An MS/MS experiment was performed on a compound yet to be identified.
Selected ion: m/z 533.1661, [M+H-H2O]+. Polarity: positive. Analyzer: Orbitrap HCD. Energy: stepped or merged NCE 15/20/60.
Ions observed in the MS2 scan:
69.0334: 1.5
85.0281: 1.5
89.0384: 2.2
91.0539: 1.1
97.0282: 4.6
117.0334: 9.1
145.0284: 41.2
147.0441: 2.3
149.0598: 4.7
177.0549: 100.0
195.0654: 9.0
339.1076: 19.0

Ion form [M+H-H2O]+; neutral M computed as 533.1661 + 17.0033 = 550.1694.
Filtering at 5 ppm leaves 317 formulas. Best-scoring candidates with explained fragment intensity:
C19H30N6O11S +0.1 ppm, 100%
C17H24F2N10O9 -0.3 ppm, 100%
C22H27ClN8O7 +0.5 ppm, 100%
C26H30O13 +1.4 ppm, 100%
Coverage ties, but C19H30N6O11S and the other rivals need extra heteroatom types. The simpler C26H30O13 is right (+1.4 ppm; RDBE 12).
Working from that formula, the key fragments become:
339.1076 C16H19O8+, loss of C10H10O4
195.0654 C10H11O4+, loss of C16H18O8
177.0549 C10H9O3+, loss of C16H20O9; feruloyl acylium
149.0598 C9H9O2+, loss of C17H20O10
145.0284 C9H5O2+, loss of C17H24O10
117.0334 C8H5O+, loss of C18H24O11
97.0282 C5H5O2+, loss of C21H24O10
Substructures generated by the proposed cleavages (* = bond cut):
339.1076 *C1OC(CO)C(O)C(OC(=O)C=Cc2ccc(O)c(OC)c2)C1O
195.0654 *C1OC=C2C(=O)OCCC2(O)C1C=C
177.0549 *C(=O)C=Cc1ccc(O)c(OC)c1
149.0598 *C=Cc1ccc(O)c(OC)c1
Formula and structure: C26H30O13; C=CC1C(OC2OC(CO)C(O)C(OC(=O)C=Cc3ccc(O)c(OC)c3)C2O)OC=C2C(=O)OCCC21O
The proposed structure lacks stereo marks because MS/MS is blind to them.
